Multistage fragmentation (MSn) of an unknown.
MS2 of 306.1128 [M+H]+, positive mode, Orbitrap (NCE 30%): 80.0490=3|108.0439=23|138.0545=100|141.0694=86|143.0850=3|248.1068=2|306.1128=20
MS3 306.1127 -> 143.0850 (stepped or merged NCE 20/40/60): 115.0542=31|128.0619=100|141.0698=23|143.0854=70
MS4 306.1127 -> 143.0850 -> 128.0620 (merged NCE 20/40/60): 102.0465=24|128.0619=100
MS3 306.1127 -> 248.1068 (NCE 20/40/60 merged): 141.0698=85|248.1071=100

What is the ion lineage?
C19H16NO3+ -(C8H5NO3)-> C11H11+ -(CH3)-> C10H8+
C19H16NO3+ -(C2H2O2)-> C17H14NO+
Question: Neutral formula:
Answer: C19H15NO3
Question: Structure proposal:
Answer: N(C(=O)Cc1ccc2ccccc2c1)c1ccc2c(c1)OCO2
